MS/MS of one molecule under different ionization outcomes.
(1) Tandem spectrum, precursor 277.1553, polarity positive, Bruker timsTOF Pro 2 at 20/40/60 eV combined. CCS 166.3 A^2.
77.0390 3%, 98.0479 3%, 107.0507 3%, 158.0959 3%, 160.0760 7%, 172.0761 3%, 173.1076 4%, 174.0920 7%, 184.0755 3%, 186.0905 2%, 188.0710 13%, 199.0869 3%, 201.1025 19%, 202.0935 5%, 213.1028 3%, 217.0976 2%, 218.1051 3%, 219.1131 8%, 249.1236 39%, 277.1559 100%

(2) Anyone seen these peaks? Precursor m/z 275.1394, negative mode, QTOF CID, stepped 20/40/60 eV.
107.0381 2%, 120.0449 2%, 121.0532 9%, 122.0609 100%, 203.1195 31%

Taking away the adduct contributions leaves 276.1480 from 277.1553 as [M+H]+; 276.1467 from 275.1394 as [M-H]-.
formula: C15H20N2O3
fragments: from the [M-H]- precursor, 203.1195 C12H15N2O-, 122.0609 C7H8NO-, 121.0532 C7H7NO-
smiles: Cc1ccc(O)c(NC(=O)C2(C3(O)CNC3)CCC2)c1
name: N-(2-hydroxy-5-methylphenyl)-1-(3-hydroxyazetidin-3-yl)cyclobutane-1-carboxamide
